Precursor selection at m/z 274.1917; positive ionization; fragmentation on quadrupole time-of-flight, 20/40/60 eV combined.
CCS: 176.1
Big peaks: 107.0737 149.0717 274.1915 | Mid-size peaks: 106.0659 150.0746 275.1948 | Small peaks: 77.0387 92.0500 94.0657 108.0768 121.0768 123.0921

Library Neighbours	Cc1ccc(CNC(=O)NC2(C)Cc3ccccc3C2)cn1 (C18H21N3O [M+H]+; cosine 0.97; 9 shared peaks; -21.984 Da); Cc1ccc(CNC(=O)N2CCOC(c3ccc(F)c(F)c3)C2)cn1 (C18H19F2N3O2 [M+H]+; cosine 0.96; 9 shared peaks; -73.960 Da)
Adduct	[M+H]+
Neutral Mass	273.1841
Candidate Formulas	C16H23N3O (+1.1 ppm), C13H24FN3O2 (-3.0 ppm), C14H28NO2P (-4.9 ppm), C15H28ClNO (-5.6 ppm), C9H20FN9 (+6.8 ppm); 6 CHNOPSFCl formulas within 10 ppm
Formula	C16H23N3O
Smiles	Cc1ccc(CNC(=O)NCC2CCCC3CC23)cn1
